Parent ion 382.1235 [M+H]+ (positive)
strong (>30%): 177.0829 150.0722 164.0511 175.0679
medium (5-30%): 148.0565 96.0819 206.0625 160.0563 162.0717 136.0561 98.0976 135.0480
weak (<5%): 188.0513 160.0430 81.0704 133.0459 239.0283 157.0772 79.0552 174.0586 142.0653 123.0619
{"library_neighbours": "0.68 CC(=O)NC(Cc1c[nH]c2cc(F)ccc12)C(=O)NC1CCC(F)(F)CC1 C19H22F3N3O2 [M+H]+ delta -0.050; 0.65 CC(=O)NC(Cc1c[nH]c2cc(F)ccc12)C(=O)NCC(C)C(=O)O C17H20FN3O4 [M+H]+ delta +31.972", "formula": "C17H20FN3O4S", "fragments": "177.0829 C10H10FN2+, 175.0679 C10H8FN2+, 150.0722 C9H9FN+, 148.0565 C9H7FN+, 96.0819 C6H10N+", "smiles": "C1CC2CC1CN2S(=O)(=O)NC(Cc1c[nH]c2cc(F)ccc12)C(=O)O", "instrument": "Bruker timsTOF Pro 2", "collision_energy": "40 eV", "ccs": "180.6"}
